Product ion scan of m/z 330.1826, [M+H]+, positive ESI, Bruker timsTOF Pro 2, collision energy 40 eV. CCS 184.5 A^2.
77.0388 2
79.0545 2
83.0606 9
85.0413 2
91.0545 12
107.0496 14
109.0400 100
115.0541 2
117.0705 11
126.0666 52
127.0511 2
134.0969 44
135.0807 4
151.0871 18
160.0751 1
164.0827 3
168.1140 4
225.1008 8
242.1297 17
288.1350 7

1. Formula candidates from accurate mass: C17H28ClNO3 (-1.4 ppm), C13H26F3N3OS (+1.4 ppm), C9H28N7O2PS (-2.9 ppm), C9H25FN7O3P (+3.9 ppm), C18H23N3O3 (+4.2 ppm); 34 CHNOPSFCl formulas within 10 ppm
2. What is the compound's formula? C18H23N3O3
3. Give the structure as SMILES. CCC(NC(=O)c1cnn(C(C)C)c1C)(C(=O)O)c1ccccc1
